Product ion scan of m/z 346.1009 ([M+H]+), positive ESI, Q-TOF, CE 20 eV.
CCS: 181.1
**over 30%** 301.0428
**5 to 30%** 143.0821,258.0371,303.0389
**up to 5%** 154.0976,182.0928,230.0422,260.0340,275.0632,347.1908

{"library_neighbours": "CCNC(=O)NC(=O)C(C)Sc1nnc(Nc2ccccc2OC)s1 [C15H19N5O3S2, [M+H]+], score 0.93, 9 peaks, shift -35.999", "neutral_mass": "345.0929", "formula": "C12H19N5O3S2", "smiles": "CCNC(=O)NC(=O)C(C)Sc1nnc(N2CCOCC2)s1"}
